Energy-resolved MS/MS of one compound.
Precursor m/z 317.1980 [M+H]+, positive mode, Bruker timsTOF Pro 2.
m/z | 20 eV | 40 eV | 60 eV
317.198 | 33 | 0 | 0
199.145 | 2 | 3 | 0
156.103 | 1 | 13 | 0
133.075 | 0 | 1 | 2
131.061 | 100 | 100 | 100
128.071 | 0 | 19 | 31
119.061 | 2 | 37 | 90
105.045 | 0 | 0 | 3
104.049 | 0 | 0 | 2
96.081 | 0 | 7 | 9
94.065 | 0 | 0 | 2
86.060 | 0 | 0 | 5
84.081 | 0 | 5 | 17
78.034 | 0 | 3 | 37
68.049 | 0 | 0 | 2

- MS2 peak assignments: 156.103 C8H14NO2+; 131.061 C8H7N2+; 128.071 C6H10NO2+; 119.061 C7H7N2+; 84.081 C5H10N+; 78.034 C5H4N+
- what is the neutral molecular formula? C17H24N4O2
- Any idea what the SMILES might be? C(C)OC(=O)N(C)C1CCN(Cc2cnc3ccccn23)CC1
- Which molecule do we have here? ethyl N-[1-({imidazo[1,2-a]pyridin-3-yl}methyl)piperidin-4-yl]-N-methylcarbamate
